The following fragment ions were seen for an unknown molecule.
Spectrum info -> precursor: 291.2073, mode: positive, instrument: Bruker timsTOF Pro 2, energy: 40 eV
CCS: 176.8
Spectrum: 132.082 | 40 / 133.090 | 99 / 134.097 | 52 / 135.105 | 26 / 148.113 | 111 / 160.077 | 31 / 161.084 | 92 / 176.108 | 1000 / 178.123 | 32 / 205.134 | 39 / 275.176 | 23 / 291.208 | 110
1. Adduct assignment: [M+H]+
2. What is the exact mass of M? 290.1994
3. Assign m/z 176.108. C11H14NO+
4. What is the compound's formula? C17H26N2O2
5. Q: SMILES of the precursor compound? CCc1nc(C(C)C)ccc1C(=O)NCCC1(CO)CC1
